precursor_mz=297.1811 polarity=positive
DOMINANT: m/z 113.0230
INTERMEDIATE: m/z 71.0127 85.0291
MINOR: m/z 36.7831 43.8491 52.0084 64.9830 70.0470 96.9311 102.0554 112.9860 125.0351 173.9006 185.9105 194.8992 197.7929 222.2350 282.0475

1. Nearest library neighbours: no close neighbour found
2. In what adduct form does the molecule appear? [M+H]+
3. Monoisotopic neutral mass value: 296.1736
4. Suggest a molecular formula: C15H24N2O4
5. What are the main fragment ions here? 113.0230 C5H5O3+, 85.0291 C4H5O2+, 71.0127 C3H3O2+
6. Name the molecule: 2-[(carbamoylmethyl)(2-cyclohexylethyl)carbamoyl]cyclopropane-1-carboxylic acid
7. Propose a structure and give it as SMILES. N(CCC1CCCCC1)(CC(N)=O)C(=O)C1CC1C(=O)O
8. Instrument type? Bruker timsTOF Pro 2
9. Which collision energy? 60 eV
